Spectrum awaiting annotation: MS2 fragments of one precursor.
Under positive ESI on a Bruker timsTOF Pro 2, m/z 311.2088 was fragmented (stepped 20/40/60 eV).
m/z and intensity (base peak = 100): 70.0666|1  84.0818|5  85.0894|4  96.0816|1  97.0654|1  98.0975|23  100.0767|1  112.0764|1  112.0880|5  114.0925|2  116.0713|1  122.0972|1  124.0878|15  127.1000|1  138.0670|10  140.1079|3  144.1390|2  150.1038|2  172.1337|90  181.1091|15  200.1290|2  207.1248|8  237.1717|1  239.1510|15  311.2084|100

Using [M+H]+, the arithmetic 311.2088 - 1.0073 gives 310.2015 Da for M.
My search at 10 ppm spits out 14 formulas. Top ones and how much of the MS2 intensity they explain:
C12H27FN4O4 -0.4 ppm, 94%
C13H31N2O4P -2.0 ppm, 96%
C15H26N4O3 +3.3 ppm, 100%
Record: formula C15H26N4O3; mass accuracy +3.3 ppm; RDBE 5; chosen by fragment support.
Peak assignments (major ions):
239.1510 C11H19N4O2+, loss of C4H8O
181.1091 C8H13N4O+, loss of C7H14O2
172.1337 C9H18NO2+, loss of C6H9N3O
124.0878 C6H10N3+, loss of C9H17NO3
98.0975 C6H12N+, loss of C9H15N3O3
Substructure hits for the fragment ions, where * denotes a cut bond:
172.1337 *CN1CC(COC)OC(C)(C)C1
The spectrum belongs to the C15H26N4O3 compound c1(C)cc(NC(=O)CN2CC(COC)OC(C)(C)C2)n(C)n1.
Similar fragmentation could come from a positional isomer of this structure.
